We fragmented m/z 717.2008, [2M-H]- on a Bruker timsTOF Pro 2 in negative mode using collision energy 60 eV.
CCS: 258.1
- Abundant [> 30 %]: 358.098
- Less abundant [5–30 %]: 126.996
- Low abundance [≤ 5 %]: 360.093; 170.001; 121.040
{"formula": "C18H18ClN3O3", "precursor_ion": "C36H35Cl2N6O6-", "smiles": "O=C(NC1CCN(C(=O)c2ccncc2)CC1)c1cc(Cl)ccc1O", "name": "5-chloro-2-hydroxy-N-[1-(pyridine-4-carbonyl)piperidin-4-yl]benzamide"}
